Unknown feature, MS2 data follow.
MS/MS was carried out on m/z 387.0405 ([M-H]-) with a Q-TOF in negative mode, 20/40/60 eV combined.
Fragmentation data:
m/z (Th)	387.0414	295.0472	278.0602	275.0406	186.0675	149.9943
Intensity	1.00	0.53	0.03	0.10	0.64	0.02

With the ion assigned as [M-H]-, the free molecule has mass 387.0405 + 1.0073 = 388.0478.
10 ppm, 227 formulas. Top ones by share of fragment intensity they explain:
C16H12N4O6S +0.1 ppm, 100%
C19H9ClN6O2 +0.6 ppm, 100%
C14H14F2N4O3S2 +0.6 ppm, 100%
C14H14F2N4O3S2 and C16H12N4O6S explain the fragments about equally well. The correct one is C14H14F2N4O3S2 (+0.6 ppm, RDBE 9).
Formulas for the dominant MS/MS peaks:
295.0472 C12H9F2N4OS-, loss of C2H4O2S
275.0406 C12H8FN4OS-, loss of C2H5FO2S
Product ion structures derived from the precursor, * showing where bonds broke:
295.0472 *CN(*)c1ccc(C(=O)Nc2nnc(C(F)F)s2)c(C)c1
Candidate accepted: Cc1cc(N2CCCS2(=O)=O)ccc1C(=O)Nc1nnc(C(F)F)s1, C14H14F2N4O3S2.
